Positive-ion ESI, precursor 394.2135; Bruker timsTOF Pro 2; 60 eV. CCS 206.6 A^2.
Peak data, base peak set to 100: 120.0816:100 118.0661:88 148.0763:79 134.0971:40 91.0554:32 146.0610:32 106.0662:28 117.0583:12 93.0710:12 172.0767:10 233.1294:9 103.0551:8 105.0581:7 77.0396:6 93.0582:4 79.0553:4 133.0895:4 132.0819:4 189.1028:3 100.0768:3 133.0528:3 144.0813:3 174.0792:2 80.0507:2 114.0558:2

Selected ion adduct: [M+H]+. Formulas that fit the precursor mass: C15H29ClFN7O2 (+1.8 ppm), C22H32ClNO3 (-2.2 ppm), C23H27N3O3 (+2.5 ppm), C13H25F6N7 (-3.4 ppm); 61 CHNOPSFCl formulas within 10 ppm. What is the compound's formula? C23H27N3O3. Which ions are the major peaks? 148.0763 C9H10NO+; 120.0816 C8H10N+; 118.0661 C8H8N+. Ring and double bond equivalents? 12. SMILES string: c1(NCC(=O)N2c3ccccc3CC2C)cccc(C(=O)N2CCOCC2)c1C. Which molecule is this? 1-(2-methyl-2,3-dihydro-1H-indol-1-yl)-2-{[2-methyl-3-(morpholine-4-carbonyl)phenyl]amino}ethan-1-one.
